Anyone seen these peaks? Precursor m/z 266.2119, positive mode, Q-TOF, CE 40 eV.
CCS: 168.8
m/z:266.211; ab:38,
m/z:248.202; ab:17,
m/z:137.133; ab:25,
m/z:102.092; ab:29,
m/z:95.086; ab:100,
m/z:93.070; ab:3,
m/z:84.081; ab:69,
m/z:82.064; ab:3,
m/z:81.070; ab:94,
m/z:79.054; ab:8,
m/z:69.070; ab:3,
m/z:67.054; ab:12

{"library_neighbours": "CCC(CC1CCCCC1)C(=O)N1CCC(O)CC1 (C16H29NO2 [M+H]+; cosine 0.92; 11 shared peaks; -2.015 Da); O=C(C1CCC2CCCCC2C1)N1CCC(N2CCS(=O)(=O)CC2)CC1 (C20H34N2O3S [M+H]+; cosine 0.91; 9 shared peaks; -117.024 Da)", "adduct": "[M+H]+", "neutral_mass": "265.2042", "candidate_formulas": "C9H27N7S (-0.9 ppm), C16H27NO2 (+1.7 ppm), C13H28FNO3 (-2.6 ppm), C11H28ClN5 (+4.9 ppm), C9H24FN7O (+7.5 ppm)", "formula": "C16H27NO2", "fragments": "95.086 C7H11+; 84.081 C5H10N+; 81.070 C6H9+", "groups": "amide, alcohol, pyrrolidine", "smiles": "C1C(C(=O)N2CC(C)C(O)C2)CCC2CCCCC12"}
